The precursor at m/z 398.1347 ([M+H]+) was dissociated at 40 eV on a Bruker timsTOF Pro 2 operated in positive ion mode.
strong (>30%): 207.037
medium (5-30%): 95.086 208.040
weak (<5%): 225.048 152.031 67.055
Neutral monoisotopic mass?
397.1272
Write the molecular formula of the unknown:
C18H21F2N3O3S
Major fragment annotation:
207.037 C10H5F2N2O+; 95.086 C7H11+
SMILES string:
CS(=O)(=O)CC1CCC(NC(=O)c2ccn(-c3ccc(F)cc3F)n2)CC1
